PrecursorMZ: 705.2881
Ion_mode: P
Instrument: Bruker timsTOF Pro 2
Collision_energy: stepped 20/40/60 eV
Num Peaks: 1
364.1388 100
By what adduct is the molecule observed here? [2M+Na]+
Give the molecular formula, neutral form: C17H19N5O3
Product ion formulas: 364.1388 C17H19N5NaO3+
Equivalents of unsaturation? 11
Canonical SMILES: O=C(CN1C(=O)COc2ccccc21)NCCc1nnc2n1CCC2
